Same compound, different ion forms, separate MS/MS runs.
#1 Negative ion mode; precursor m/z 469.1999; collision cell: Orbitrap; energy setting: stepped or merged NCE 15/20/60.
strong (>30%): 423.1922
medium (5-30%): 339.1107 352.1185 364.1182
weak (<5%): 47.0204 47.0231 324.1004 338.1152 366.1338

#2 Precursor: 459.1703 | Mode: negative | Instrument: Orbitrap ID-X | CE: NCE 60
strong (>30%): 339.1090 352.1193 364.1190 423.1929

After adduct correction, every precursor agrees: 424.2017 from 469.1999 as [M+HCOO]-, 424.2009 from 459.1703 as [M+Cl]-.
Neutral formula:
C25H24N6O
Determine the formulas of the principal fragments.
from the [M+Cl]- precursor, 423.1929 C25H23N6O-; 364.1190 C22H14N5O-; 352.1193 C21H14N5O-
What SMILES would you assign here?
c12cc(-c3nc4ccc(N5CCN(C)CC5)cc4[nH]3)ccc1nc(-c1cccc(O)c1)[nH]2
Which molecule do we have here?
meta-Hoechst
